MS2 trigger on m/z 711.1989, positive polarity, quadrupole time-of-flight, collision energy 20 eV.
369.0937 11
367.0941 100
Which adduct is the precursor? [2M+Na]+. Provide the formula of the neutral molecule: C14H20N2O6S.
